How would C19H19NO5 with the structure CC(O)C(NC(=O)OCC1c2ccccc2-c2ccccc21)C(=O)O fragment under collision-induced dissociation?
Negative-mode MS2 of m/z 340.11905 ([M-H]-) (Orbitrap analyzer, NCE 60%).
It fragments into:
high, above 30% of base peak: 72.00894 100.00404 | mid, 5-30%: 74.02460 118.05111 | low, below 5%: 41.99829 82.02974
